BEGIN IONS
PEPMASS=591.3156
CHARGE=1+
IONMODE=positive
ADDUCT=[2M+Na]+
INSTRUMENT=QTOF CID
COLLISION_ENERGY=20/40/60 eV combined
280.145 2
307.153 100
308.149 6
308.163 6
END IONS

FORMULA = C16H20N4O
